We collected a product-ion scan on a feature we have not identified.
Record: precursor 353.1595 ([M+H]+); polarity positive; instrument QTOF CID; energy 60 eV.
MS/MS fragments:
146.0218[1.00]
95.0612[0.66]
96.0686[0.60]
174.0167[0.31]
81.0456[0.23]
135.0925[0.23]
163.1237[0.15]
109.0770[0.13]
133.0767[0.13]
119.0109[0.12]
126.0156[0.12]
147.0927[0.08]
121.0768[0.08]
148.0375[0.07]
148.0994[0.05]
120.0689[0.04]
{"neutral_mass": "352.1511", "precursor_ion": "C17H20F3N4O+", "formula": "C17H19F3N4O", "groups": "amide; pyridine; piperidine; imidazole; trifluoromethyl", "smiles": "Cn1ccnc1CC1CCN(C(=O)c2ccncc2C(F)(F)F)CC1"}
